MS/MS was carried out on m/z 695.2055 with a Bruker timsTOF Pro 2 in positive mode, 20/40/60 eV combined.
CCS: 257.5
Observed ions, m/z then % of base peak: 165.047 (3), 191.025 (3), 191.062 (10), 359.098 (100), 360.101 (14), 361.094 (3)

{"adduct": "[2M+Na]+", "formula": "C15H20N4OS2", "fragments": "191.062 C8H12N2NaS+", "smiles": "Cc1cnc(C(C)NC(=O)NC(C)c2csc(C3CC3)n2)s1"}
